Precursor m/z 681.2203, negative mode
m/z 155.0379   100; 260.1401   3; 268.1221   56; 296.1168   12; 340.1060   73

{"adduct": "[2M-H]-", "formula": "C15H20ClN3O4", "fragments": "296.1168 C14H19ClN3O2-, 268.1221 C13H19ClN3O-, 155.0379 C7H8ClN2-", "groups": "carboxylic acid, amide, pyrimidine, aryl chloride", "smiles": "CC(C)c1ncc(Cl)c(C(=O)N(CC(=O)O)C2CCOCC2)n1", "instrument": "Bruker timsTOF Pro 2", "collision_energy": "40 eV", "ccs": "253.5"}
